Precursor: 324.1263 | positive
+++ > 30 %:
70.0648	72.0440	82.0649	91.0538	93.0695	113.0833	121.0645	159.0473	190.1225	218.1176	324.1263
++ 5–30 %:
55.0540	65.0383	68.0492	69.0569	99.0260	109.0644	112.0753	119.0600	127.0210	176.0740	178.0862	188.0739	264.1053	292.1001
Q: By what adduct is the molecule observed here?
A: [M+H]+
Q: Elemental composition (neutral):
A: C16H21NO4S
Q: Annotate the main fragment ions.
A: 218.1176 C13H16NO2+, 190.1225 C12H16NO+, 121.0645 C8H9O+, 113.0833 C6H11NO+, 82.0649 C5H8N+
Q: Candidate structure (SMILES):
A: COC(=O)CSC1CCN(C(=O)COc2ccc(C)cc2)C1
Q: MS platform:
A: Orbitrap ID-X
Q: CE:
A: merged NCE 20/30/60
